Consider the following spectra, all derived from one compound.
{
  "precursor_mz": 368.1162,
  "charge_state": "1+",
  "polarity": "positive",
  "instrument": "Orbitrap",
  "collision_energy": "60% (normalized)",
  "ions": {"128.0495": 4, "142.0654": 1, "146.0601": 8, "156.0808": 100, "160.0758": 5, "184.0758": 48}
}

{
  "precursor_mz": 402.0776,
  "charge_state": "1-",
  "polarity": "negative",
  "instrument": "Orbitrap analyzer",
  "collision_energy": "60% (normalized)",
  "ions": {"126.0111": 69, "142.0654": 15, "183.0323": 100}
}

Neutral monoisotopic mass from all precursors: 367.1089 from 368.1162 as [M+H]+; 367.1082 from 402.0776 as [M+Cl]-.
{"formula": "C20H18ClN3O2", "fragments": "from the [M+Cl]- precursor, 183.0323 C8H8ClN2O-, 126.0111 C6H5ClN-", "smiles": "O=C(CCc1ccc2ccccc2n1)NCC(=O)Nc1ccc(Cl)cc1"}
